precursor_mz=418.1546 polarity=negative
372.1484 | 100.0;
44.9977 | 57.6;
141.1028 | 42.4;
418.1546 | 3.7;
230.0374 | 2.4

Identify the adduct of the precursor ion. [M+HCOO]-. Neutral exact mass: 373.1557. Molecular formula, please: C20H24ClN3O2. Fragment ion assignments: 372.1484 C20H23ClN3O2-, 141.1028 C7H13N2O-. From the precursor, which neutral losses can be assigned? CH2O2 (formic acid from the adduct) to 372.1484. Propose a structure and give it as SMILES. CC(NC(=O)N1CCCC(C(=O)NC)C1)c1ccc(Cl)c2ccccc12. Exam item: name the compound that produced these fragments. N1-[1-(4-chloronaphthalen-1-yl)ethyl]-N3-methylpiperidine-1,3-dicarboxamide. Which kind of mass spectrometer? Orbitrap ID-X. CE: NCE 15.
